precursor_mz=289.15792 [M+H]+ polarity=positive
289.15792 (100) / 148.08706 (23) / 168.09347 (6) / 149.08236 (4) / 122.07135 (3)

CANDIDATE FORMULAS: C11H18F2N6O (-1.3 ppm), C14H17FN6 (+2.7 ppm), C21H20O (-2.7 ppm), C10H22F2N2O5 (+3.3 ppm), C15H25ClO3 (+4.9 ppm); 9 CHNOPSFCl formulas within 5 ppm
FORMULA: C14H17FN6
SMILES: CCc1ncnc(N2CCN(c3ncccn3)CC2)c1F
INSTRUMENT: Orbitrap ID-X
COLLISION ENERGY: NCE 20
